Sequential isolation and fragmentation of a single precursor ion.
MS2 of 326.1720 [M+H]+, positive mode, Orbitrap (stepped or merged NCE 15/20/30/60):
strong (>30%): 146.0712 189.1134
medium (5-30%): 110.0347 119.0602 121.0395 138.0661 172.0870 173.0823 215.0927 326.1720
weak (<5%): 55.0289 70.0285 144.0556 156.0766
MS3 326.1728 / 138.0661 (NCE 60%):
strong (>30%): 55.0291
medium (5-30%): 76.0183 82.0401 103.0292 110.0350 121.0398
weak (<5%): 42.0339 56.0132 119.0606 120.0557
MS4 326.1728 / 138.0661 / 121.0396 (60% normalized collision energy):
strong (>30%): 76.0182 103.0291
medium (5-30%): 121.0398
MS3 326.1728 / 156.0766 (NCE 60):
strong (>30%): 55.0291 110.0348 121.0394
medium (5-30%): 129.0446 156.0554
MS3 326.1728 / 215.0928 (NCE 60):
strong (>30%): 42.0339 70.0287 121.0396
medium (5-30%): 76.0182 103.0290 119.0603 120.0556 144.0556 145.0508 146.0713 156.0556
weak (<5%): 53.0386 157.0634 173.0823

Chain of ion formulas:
C16H20N7O+, minus C10H12N4 gives C6H8N3O+, minus H3N gives C6H5N2O+
C16H20N7O+, minus C5H9N3 gives C11H11N4O+
formula: C16H19N7O
name: 4-(5-cyanopyridin-2-yl)-N-(1-ethyl-1H-pyrazol-4-yl)piperazine-1-carboxamide
smiles: CCn1cc(NC(=O)N2CCN(c3ccc(C#N)cn3)CC2)cn1
